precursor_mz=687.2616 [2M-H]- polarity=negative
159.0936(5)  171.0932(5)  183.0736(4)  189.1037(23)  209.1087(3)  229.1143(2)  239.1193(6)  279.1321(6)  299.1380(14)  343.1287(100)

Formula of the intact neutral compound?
C16H19F3N2O3
Top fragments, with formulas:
299.1380 C15H18F3N2O-, 239.1193 C15H15N2O-, 209.1087 C14H13N2-, 189.1037 C11H13N2O-, 171.0932 C11H11N2-
Compute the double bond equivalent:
7
SMILES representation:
O=C(O)c1cccnc1N1CCC(C(F)(F)F)C2(CCOCC2)C1
Instrument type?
Bruker timsTOF Pro 2
CE:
20/40/60 eV combined
Collision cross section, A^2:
243.3
